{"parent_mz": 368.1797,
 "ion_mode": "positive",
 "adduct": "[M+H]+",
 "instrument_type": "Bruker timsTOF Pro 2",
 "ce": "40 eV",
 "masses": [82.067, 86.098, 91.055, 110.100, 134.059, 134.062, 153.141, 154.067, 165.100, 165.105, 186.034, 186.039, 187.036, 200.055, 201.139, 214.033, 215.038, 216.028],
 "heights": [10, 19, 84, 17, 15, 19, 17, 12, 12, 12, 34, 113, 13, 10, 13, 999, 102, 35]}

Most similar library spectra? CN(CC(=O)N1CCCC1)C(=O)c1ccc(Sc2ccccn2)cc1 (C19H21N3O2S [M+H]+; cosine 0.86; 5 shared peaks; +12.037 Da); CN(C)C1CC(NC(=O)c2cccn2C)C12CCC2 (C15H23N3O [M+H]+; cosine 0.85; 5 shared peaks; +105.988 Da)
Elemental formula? C21H25N3OS
Give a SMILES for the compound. N1(C(=O)c2ccc(Sc3ccccn3)cc2)C2CCC1CN(CC)CC2
